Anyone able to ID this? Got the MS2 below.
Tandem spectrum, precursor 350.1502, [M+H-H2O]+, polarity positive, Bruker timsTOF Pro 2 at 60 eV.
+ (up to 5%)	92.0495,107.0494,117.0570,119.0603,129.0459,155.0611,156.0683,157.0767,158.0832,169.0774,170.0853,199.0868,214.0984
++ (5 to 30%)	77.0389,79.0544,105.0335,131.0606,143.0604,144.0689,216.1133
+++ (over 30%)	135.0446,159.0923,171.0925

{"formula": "C20H21N3O4", "smiles": "O=C(CNc1ccccc1N1CCCC1=O)NCc1ccc2c(c1)OCO2"}
